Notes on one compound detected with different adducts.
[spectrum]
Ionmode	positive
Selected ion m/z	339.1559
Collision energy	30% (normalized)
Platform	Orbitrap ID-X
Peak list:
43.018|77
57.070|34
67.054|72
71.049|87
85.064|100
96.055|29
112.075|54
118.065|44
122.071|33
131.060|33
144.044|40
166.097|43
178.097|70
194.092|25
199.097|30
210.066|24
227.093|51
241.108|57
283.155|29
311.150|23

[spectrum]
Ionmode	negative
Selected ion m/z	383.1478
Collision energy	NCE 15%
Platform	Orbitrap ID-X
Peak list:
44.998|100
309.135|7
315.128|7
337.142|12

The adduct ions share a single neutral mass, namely 338.1486 from 339.1559 as [M+H]+; 338.1496 from 383.1478 as [M+HCOO]-.
MolecularFormula: C17H18N6O2
What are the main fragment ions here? from the [M+HCOO]- precursor, 337.142 C17H17N6O2-
In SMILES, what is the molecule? O=C(Nc1cnn(CC2CCCO2)c1)c1cn(-c2ccccc2)nn1
